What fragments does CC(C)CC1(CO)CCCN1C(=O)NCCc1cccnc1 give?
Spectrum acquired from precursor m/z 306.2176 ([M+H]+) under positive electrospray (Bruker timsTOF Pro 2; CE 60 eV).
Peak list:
93.0587	100
106.0662	90
149.0721	51
81.0712	15
79.0554	11
78.0356	10
77.0397	10
92.0504	6
140.1442	5
84.0819	4
95.0867	4
98.0973	3
96.0817	2
CCS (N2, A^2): 170.1
